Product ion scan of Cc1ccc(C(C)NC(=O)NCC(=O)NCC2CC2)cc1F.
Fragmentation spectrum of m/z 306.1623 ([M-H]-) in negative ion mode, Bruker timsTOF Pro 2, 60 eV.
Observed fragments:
73.0422[8] = C2H5N2O-|127.0875[100] = C6H11N2O-|127.0910[23]
Collision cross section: 176.5
